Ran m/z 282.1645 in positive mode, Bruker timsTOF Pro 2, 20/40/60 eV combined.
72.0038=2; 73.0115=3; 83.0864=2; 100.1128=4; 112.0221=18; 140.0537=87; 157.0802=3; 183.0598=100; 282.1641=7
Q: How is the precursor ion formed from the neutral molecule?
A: [M+H]+
Q: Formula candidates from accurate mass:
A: C14H23N3OS (+3.7 ppm), C12H25FNO3P (+5.7 ppm), C11H27N3OS2 (-8.3 ppm), C15H24NO2P (+9.8 ppm); 16 CHNOPSFCl formulas within 10 ppm
Q: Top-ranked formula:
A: C14H23N3OS
Q: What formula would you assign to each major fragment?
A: 183.0598 C8H11N2OS+, 157.0802 C7H13N2S+, 140.0537 C7H10NS+, 112.0221 C5H6NS+, 100.1128 C6H14N+
Q: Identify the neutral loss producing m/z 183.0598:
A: C6H13N
Q: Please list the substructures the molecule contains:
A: urea; thiazole
Q: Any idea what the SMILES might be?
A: Cc1csc(CCCNC(=O)NC2CCCC2C)n1
